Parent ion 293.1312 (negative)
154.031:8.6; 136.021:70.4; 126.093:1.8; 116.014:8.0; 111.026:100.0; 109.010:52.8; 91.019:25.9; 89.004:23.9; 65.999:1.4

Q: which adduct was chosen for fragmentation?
[M-H]-
Identify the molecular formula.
C15H19FN2O3
Can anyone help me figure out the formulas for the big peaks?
136.021 C7H3FNO-; 111.026 C6H4FO-; 109.010 C6H2FO-
Identify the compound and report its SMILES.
O=C(CCNC(=O)c1ccc(F)cc1O)NC1CCCC1
Instrument:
Bruker timsTOF Pro 2
Which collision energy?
60 eV
CCS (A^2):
166.5
